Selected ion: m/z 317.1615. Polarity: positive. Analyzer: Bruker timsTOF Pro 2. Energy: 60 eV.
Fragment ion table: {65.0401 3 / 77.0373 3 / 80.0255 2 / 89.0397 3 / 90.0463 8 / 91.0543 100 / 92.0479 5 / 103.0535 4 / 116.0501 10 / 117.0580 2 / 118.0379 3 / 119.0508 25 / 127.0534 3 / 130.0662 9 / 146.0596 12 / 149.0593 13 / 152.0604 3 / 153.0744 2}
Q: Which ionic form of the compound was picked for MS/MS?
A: [M+H]+
Q: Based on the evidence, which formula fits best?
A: C16H20N4O3
Q: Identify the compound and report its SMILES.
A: c1(C(=O)N2CC(OC)C(c3c[nH]nn3)C2)ccccc1COC
Q: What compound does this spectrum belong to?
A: 4-[(3S,4S)-4-methoxy-1-[2-(methoxymethyl)benzoyl]pyrrolidin-3-yl]-1H-1,2,3-triazole
